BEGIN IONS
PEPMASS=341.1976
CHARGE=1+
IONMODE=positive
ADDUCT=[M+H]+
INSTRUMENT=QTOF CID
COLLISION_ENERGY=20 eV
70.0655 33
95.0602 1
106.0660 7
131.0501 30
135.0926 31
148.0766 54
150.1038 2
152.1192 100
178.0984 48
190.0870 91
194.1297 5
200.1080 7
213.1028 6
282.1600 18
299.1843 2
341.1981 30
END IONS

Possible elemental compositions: C16H33FO2S2 (-0.8 ppm), C19H24N4O2 (+1.2 ppm), C16H30F2O3S (+5.7 ppm), C13H29ClN4O4 (+7.6 ppm), C17H23F3N4 (+8.4 ppm); 38 CHNOPSFCl formulas within 10 ppm. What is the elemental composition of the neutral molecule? C19H24N4O2. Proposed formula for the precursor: C19H25N4O2+. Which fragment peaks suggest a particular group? 70.0655 = pyrrolinium (proline/pyrrolidine immonium). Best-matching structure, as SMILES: CC(=O)NC(CC(=O)N1CCCC1c1cnn(C)c1)c1ccccc1.
